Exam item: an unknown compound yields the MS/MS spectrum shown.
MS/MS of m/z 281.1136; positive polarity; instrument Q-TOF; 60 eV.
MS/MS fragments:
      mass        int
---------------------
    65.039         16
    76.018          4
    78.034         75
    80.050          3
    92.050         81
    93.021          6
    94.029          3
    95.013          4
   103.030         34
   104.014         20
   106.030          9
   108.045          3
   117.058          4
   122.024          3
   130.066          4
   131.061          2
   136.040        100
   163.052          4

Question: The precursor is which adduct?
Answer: [M+H]+
Question: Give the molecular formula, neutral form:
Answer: C13H16N2O5
Question: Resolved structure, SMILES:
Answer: CCCC(NC(=O)c1cccc(C(=O)OC)n1)C(=O)O
